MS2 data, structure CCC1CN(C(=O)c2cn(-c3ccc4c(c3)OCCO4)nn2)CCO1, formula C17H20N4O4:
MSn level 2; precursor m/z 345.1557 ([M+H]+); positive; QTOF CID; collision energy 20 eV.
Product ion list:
big peaks [> 30 %]: 202.0506, 204.0659
mid-size peaks [5–30 %]: 142.0871, 202.0875, 230.1180, 289.1557, 317.1497, 345.1561
small peaks [≤ 5 %]: 70.0294, 114.0918, 116.1073, 156.1027, 162.0550, 220.0973, 299.1396
